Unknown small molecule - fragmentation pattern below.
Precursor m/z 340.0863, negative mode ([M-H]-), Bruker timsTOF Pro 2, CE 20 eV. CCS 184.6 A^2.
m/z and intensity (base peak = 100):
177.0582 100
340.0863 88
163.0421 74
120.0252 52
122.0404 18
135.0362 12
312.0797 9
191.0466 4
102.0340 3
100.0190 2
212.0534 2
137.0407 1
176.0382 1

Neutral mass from [M-H]-: 340.0863 + 1.0073 = 341.0936 Da.
Of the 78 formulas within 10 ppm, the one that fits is C16H12FN5O3 (+3.4 ppm, RDBE 13).
Main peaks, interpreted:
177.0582 C8H6FN4-, loss of C8H5NO3
163.0421 C7H4FN4-, loss of C9H7NO3
Rough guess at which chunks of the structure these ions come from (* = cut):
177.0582 *Cn1nnc(-c2ccc(F)cc2)n1
163.0421 *n1nnc(-c2ccc(F)cc2)n1
Note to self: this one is O=C(Cn1nnc(-c2ccc(F)cc2)n1)Nc1ccc2c(c1)OCO2, C16H12FN5O3.
